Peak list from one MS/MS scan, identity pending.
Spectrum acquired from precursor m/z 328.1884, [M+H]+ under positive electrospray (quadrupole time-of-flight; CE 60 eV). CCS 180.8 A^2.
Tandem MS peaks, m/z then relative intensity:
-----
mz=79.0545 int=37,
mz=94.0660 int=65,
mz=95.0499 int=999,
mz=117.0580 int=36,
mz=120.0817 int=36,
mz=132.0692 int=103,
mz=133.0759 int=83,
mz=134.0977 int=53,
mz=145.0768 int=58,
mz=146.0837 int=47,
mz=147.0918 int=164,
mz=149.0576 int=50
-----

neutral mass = 327.1808
precursor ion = C16H22N7O+
fragments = 147.0918 C9H11N2+; 145.0768 C9H9N2+; 134.0977 C9H12N+; 95.0499 C6H7O+; 94.0660 C6H8N+
formula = C16H21N7O
rdbe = 10
groups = amide; aniline nitrogen; pyrrolidine
smiles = c12ccc(N3CCC(C)(CNC(=O)C4=CCCC4)C3)nn1nnn2
